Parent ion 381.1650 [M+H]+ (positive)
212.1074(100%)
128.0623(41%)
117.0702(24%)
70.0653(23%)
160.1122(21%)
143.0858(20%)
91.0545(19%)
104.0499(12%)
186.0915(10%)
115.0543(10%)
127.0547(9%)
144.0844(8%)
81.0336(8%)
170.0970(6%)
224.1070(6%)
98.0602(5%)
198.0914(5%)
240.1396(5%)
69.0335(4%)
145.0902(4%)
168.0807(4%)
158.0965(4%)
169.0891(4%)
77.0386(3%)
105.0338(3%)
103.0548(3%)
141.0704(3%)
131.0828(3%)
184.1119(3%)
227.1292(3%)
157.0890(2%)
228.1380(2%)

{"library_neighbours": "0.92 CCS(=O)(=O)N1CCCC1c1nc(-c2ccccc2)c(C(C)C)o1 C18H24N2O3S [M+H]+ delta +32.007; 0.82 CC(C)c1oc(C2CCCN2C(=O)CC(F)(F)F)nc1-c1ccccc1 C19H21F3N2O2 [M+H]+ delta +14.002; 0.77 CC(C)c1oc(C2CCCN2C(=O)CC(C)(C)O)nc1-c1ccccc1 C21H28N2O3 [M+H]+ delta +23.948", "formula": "C19H25FN2O3S", "fragments": "224.1070 C15H14NO+, 212.1074 C14H14NO+, 198.0914 C13H12NO+, 186.0915 C12H12NO+, 170.0970 C12H12N+, 160.1122 C11H14N+, 104.0499 C7H6N+, 70.0653 C4H8N+", "rdbe": "8", "groups": "sulfonamide; benzene ring; pyrrolidine", "smiles": "CC(C)c1oc(C2CCCN2S(=O)(=O)CCCF)nc1-c1ccccc1", "name": "2-[1-(3-fluoropropanesulfonyl)pyrrolidin-2-yl]-4-phenyl-5-(propan-2-yl)-1,3-oxazole", "instrument": "Bruker timsTOF Pro 2", "collision_energy": "60 eV", "ccs": "191.0"}
